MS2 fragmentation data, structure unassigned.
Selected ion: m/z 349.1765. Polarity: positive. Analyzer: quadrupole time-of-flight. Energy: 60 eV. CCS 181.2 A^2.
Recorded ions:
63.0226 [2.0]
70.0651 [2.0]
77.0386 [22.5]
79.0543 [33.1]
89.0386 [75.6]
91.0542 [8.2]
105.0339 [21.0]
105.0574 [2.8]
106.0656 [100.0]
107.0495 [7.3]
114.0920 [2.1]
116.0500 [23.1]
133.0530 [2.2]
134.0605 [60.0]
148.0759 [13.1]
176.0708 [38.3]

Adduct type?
[M+H]+
Which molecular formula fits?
C18H24N2O5
In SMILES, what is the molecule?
c1cc(C(=O)N(CCC(=O)O)CC2CCCO2)ccc1CNC(C)=O
